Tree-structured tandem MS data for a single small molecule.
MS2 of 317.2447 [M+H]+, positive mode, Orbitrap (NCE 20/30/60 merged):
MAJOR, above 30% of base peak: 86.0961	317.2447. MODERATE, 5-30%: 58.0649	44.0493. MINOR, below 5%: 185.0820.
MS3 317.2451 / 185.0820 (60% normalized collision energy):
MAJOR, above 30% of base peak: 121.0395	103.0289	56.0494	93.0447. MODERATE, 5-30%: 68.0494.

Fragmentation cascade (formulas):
C17H29N6+, minus C7H20N2 gives C10H9N4+
Determine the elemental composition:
C17H28N6
Compound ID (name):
{[7-(AZEPAN-1-YL)-5-METHYL-[1,2,4]TRIAZOLO[1,5-A]PYRIMIDIN-2-YL]METHYL}(METHYL)PROPYLAMINE
Resolved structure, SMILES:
n1c(CN(C)CCC)nn2c(N3CCCCCC3)cc(C)nc12
